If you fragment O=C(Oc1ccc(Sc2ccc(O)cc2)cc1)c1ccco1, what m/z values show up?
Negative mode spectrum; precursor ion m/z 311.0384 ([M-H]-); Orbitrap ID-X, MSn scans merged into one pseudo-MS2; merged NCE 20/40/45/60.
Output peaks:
high (over 30%): 123.9987 [C6H4OS-], 216.0248 [C12H8O2S-], 311.0383 [C17H11O4S-]
mid (5 to 30%): 175.0221 [C10H7OS-], 184.0528, 187.0222 [C11H7OS-], 215.0170 [C12H7O2S-], 217.0327 [C12H9O2S-]
low (up to 5%): 156.0580, 171.0450 [C11H7O2-], 188.0300 [C11H8OS-]
